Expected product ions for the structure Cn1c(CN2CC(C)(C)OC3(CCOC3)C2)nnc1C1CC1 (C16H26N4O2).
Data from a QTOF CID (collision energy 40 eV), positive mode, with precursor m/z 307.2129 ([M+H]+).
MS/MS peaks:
+++ (above 30% of base peak): [184.134 / 98.097]
++ (5-30%): [124.088]
+ (below 5%): [128.108 / 86.097 / 100.113 / 136.088 / 84.082 / 128.072]
